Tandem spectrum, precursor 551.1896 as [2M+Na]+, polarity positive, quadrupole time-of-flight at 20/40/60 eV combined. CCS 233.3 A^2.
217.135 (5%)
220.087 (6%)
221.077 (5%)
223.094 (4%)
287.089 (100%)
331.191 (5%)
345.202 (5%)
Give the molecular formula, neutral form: C15H12N4O. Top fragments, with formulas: 287.089 C15H12N4NaO+. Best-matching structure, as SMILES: Cc1cnc(C(=O)Nc2ccc3ccccc3n2)cn1.
